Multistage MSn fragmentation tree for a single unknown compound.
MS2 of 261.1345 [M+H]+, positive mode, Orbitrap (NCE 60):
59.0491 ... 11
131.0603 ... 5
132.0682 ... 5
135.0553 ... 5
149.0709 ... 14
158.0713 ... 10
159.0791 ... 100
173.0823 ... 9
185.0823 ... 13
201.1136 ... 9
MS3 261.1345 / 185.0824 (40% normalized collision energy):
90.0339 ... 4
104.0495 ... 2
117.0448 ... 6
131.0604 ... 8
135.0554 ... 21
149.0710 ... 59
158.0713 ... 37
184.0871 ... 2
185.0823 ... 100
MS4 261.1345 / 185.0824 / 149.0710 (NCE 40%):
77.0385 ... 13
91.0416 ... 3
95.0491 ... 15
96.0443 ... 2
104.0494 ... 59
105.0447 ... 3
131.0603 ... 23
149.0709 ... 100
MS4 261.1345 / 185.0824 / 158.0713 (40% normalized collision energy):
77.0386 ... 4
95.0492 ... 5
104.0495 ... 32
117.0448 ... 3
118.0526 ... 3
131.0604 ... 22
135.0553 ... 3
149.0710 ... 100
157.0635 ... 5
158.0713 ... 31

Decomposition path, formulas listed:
C13H17N4O2+, minus C3H8O2 gives C10H9N4+, minus CHN gives C9H8N3+
Proposed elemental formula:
C13H16N4O2
Any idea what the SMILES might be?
COC(C)C(=O)NCc1ccnc(-n2ccnc2)c1
